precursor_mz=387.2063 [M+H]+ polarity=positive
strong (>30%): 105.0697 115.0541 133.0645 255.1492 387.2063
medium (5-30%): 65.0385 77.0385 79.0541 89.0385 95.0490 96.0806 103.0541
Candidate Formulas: C25H26N2O2 (-1.0 ppm), C10H24F6N8O (+3.4 ppm), C16H35ClN2O4S (-4.1 ppm), C13H29F2N6O3P (-4.3 ppm), C19H31ClN2O4 (+4.6 ppm); 38 CHNOPSFCl formulas within 5 ppm
Formula: C25H26N2O2
Fragments: 255.1492 C16H19N2O+, 133.0645 C9H9O+, 115.0541 C9H7+, 105.0697 C8H9+, 103.0541 C8H7+, 95.0490 C6H7O+, 89.0385 C7H5+, 79.0541 C6H7+
Smiles: CCC(CC)(C1=NC2c3ccccc3CC2O1)C1=NC2c3ccccc3CC2O1
Instrument: Orbitrap ID-X, MSn scans merged into one pseudo-MS2
Collision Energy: NCE 20/30/40/45/60 merged
